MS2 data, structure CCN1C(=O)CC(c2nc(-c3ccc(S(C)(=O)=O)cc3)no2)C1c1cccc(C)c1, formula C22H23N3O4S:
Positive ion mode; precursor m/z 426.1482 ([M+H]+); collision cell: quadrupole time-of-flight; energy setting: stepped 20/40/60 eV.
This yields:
high (30-100%): 426.1493 [C22H24N3O4S+]; 157.0655 [C11H9O+]; 129.0704 [C10H9+]. mid (5-30%): 381.0910 [C20H17N2O4S+]; 353.0961 [C19H17N2O3S+]; 223.0177; 131.0860 [C10H11+]; 128.0625 [C10H8+].
CCS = 216.8
